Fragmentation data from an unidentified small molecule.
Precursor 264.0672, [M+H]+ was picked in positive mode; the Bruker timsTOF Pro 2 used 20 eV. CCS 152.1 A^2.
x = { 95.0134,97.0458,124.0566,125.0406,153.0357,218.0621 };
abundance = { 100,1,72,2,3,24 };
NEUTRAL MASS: 263.0594
PRECURSOR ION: C13H11FNO4+
FRAGMENTS: 218.0621 C12H9FNO2+; 124.0566 C7H7FN+
NEUTRAL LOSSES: CH2O2 (formic acid (or H2O + CO)) to 218.0621
FORMULA: C13H10FNO4
RDBE: 9
GROUPS: carboxylic acid, amide, benzene ring, furan, aryl fluoride
SMILES: O=C(NC(C(=O)O)c1ccccc1F)c1ccoc1
NAME: 2-(2-fluorophenyl)-2-[(furan-3-yl)formamido]acetic acid
